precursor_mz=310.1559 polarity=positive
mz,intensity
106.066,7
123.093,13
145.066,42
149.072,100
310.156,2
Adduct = [M+H]+
Formula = C18H19N3O2
Fragments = 149.072 C8H9N2O+; 145.066 C10H9O+; 123.093 C7H11N2+; 106.066 C7H8N+
Groups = urea, benzene ring, pyridine, furan
Smiles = Cc1c(CNC(=O)NCCc2ccccn2)oc2ccccc12
Name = 3-[(3-methyl-1-benzofuran-2-yl)methyl]-1-[2-(pyridin-2-yl)ethyl]urea
Instrument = Bruker timsTOF Pro 2
Collision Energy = 20 eV
Ccs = 173.6
